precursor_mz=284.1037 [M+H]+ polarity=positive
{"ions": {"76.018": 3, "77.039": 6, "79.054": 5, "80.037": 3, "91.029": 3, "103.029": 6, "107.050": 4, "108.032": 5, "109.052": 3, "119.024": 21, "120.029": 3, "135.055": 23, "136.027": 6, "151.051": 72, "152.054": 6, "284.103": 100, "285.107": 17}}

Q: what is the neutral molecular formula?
C15H13N3O3
Loss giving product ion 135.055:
C8H7NO2
Can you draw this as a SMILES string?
COc1cc(-c2noc(C3CC3c3ccco3)n2)ccn1
Instrument:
Bruker timsTOF Pro 2
Collision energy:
stepped 20/40/60 eV
CCS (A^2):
170.3
